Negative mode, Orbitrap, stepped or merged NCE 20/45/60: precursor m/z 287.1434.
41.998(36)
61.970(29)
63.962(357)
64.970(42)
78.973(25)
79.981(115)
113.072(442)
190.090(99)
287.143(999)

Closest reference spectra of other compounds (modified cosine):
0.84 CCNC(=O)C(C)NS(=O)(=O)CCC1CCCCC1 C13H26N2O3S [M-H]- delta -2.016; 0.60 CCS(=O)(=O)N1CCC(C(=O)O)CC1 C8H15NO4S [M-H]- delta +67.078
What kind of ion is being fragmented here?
[M-H]-
Provide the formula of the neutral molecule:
C13H24N2O3S
Top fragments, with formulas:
190.090 C8H16NO2S-, 113.072 C5H9N2O-, 79.981 H2NO2S-, 64.970 HO2S-, 63.962 O2S-, 41.998 CNO-
In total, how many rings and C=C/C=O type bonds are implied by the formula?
3
Predicted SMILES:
O=C1CC(CNS(=O)(=O)CCC2CCCCC2)CN1
